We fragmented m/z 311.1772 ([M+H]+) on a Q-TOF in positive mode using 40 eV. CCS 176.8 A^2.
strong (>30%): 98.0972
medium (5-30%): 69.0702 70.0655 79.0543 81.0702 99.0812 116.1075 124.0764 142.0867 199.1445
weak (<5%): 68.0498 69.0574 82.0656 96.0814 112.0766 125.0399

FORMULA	C16H23FN2O3
SMILES	CC(COc1ccc(F)cc1)NC(=O)N1CCC(C(C)O)C1
